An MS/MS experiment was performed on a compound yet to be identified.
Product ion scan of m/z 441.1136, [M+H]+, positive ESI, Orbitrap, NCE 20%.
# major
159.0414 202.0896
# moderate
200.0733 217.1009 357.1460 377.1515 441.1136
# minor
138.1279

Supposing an [M+H]+ ion, M works out to 441.1136 - 1.0073 = 440.1063 Da.
Candidates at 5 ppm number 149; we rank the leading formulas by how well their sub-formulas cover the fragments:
C14H24F4N2O5S2 +0.1 ppm, 100%
C16H22F2N2O8S -0.4 ppm, 100%
C12H21FN8O5S2 +0.7 ppm, 100%
C17H23F3N2O4S2 +2.7 ppm, 100%
Coverage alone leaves C17H23F3N2O4S2 and C14H24F4N2O5S2 tied. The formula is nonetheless C17H23F3N2O4S2 (+2.7 ppm, RDBE 6).
MS2 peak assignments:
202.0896 C9H16NO2S+, loss of C8H8F3NO2S
159.0414 C8H6F3+, loss of C9H18N2O4S2
ID: O=S(=O)(Cc1ccc(C(F)(F)F)cc1)NCC1CCN(S(=O)(=O)C2CC2)CC1  FORMULA: C17H23F3N2O4S2
Other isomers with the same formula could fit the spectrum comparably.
